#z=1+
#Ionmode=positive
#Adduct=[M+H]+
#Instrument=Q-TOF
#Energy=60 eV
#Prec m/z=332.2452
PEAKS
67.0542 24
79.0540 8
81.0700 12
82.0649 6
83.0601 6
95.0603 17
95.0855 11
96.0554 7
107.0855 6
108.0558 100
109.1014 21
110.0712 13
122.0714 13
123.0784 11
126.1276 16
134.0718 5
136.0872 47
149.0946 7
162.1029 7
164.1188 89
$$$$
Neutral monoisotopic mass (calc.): 331.2372. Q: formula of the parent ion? C18H30N5O+. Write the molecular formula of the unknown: C18H29N5O. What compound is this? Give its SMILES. Cn1cc(N2CCCC(NC(=O)N3CC4CCCCC4C3)C2)cn1.
